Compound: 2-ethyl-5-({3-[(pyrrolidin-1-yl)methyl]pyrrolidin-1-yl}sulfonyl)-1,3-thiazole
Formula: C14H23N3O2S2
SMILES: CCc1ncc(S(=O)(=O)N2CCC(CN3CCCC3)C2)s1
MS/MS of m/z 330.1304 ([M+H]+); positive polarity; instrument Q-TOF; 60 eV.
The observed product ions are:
68.0502 : 0.04 (C4H6N+)
72.0814 : 0.03 (C4H10N+)
82.0660 : 0.14 (C5H8N+)
83.9907 : 0.02 (C3H2NS+)
84.0817 : 0.58 (C5H10N+)
96.0815 : 0.02 (C6H10N+)
110.0970 : 0.04 (C7H12N+)
112.0221 : 1.00 (C5H6NS+)
124.1125 : 0.04 (C8H14N+)
175.9842 : 0.11 (C5H6NO2S2+)
